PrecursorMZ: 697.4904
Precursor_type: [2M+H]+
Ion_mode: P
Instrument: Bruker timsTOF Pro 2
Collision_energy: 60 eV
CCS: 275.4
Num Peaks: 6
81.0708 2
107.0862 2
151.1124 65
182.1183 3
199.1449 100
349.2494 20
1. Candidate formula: C20H32N2O3
2. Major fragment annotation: 349.2494 C20H33N2O3+, 199.1449 C10H19N2O2+, 151.1124 C10H15O+
3. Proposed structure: CC1(C)CCC(=CC(=O)N2CCC(C3OCCC3C(N)=O)CC2)CC1
